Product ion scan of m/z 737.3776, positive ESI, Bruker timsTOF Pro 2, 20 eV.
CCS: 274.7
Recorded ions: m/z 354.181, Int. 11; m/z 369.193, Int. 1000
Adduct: [2M+H]+
Formula: C20H24N4O3
Smiles: Cc1ccc(NC(=O)c2ccc(N(C)C)nc2)cc1C(=O)N1CCOCC1
Name: 6-(dimethylamino)-N-[4-methyl-3-(morpholine-4-carbonyl)phenyl]pyridine-3-carboxamide
